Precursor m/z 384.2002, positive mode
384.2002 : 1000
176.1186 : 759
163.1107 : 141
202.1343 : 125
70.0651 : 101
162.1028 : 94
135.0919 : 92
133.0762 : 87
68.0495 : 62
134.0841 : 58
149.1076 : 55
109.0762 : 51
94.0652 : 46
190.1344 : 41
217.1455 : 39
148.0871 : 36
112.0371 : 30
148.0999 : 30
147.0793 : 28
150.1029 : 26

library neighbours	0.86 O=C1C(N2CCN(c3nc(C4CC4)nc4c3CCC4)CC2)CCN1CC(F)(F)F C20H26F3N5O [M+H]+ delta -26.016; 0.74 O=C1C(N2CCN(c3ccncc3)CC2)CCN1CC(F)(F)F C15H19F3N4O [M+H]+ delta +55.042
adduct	[M+H]+
formula	C18H24F3N5O
precursor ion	C18H25F3N5O+
smiles	Cc1cc(N2CCN(C3CCN(CC(F)(F)F)C3=O)CC2)nc(C2CC2)n1
instrument	Orbitrap ID-X, MSn scans merged into one pseudo-MS2
collision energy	stepped or merged NCE 20/40/60
